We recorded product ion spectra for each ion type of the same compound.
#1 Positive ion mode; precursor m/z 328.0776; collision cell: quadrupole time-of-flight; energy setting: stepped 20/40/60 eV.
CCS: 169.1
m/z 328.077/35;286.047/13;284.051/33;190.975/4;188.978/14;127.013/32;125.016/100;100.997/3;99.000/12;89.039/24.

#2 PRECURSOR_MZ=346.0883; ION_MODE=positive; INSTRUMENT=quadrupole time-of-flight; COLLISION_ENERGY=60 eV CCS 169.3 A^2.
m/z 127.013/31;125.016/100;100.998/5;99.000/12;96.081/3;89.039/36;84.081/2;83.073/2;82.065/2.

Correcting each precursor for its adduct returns 345.0809 from 328.0776 as [M+H-H2O]+, 345.0810 from 346.0883 as [M+H]+.
Chemical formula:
C15H20ClNO4S
Label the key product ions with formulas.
from the [M+H]+ precursor, 125.016 C7H6Cl+; 89.039 C7H5+
2D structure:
Cc1ccc(Cl)cc1S(=O)(=O)N1CCCC(CCC(=O)O)C1
Give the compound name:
3-[1-(5-chloro-2-methylbenzenesulfonyl)piperidin-3-yl]propanoic acid
